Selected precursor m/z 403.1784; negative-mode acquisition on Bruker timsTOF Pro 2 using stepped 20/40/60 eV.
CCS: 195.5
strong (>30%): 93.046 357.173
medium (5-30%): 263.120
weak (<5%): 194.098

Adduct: [M+HCOO]-
Formula: C19H23FN4O2
Smiles: CC(NC(=O)Nc1cccnc1)c1cc(F)ccc1N1CCC(O)CC1
